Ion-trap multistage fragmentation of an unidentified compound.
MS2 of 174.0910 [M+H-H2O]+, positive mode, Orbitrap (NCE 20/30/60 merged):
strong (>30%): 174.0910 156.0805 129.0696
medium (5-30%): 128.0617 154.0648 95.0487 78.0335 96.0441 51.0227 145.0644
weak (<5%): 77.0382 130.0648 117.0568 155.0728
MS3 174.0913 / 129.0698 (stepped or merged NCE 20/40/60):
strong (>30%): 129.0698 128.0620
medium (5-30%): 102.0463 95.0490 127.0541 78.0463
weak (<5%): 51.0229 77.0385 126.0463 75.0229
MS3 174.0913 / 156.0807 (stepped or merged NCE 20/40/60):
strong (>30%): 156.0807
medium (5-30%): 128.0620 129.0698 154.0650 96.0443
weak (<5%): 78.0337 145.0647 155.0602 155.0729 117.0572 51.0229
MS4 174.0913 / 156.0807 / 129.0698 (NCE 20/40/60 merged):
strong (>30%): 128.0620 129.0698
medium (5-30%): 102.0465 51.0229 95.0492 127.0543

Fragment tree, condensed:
C11H12NO+, minus CH3NO gives C10H9+
C11H12NO+, minus H2O gives C11H10N+, minus CHN gives C10H9+
Question: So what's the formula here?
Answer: C11H13NO2
Question: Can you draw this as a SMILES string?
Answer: O=C(O)c1ccccc1N1CCCC1
